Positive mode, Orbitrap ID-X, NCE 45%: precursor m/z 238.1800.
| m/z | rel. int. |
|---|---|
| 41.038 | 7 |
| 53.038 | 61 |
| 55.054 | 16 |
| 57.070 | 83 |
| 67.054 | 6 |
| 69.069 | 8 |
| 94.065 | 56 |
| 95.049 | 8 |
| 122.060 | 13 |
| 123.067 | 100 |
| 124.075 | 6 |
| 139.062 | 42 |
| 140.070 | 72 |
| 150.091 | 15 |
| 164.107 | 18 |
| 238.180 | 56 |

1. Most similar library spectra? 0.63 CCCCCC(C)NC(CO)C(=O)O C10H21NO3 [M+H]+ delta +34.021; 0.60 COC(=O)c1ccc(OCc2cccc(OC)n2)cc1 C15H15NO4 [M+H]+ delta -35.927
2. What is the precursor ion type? [M+H]+
3. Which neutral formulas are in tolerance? C14H23NO2 (-0.7 ppm), C9H24ClN5 (+3.0 ppm), C7H23N7S (-3.5 ppm)
4. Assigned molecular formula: C14H23NO2
5. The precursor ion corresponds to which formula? C14H24NO2+
6. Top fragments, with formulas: 164.107 C10H14NO+, 140.070 C7H10NO2+, 139.062 C7H9NO2+, 123.067 C7H9NO+, 94.065 C6H8N+, 57.070 C4H9+, 55.054 C4H7+, 53.038 C4H5+
7. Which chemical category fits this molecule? Pyridines and derivatives / Hydropyridines
8. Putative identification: Piroctone
9. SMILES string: Cc1cc(CC(C)CC(C)(C)C)n(O)c(=O)c1
